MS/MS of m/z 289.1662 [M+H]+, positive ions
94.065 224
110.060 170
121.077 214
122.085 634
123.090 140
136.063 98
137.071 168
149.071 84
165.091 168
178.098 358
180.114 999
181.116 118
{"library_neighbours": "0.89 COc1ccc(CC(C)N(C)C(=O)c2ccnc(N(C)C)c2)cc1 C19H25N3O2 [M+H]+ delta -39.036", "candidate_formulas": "C15H20N4O2 (+1.0 ppm), C8H20N10S (-1.3 ppm), C15H28OS2 (+2.7 ppm), C13H19F3N4 (+9.5 ppm); 15 CHNOPSFCl formulas within 10 ppm", "formula": "C15H20N4O2", "fragments": "180.114 C9H14N3O+; 178.098 C9H12N3O+; 122.085 C7H10N2+; 121.077 C7H9N2+; 94.065 C6H8N+", "smiles": "Cc1noc(C)c1CN(C)C(=O)c1ccnc(N(C)C)c1", "name": "N-[(3,5-dimethyl-1,2-oxazol-4-yl)methyl]-2-(dimethylamino)-N-methylpyridine-4-carboxamide", "instrument": "Bruker timsTOF Pro 2", "collision_energy": "40 eV", "ccs": "165.3"}
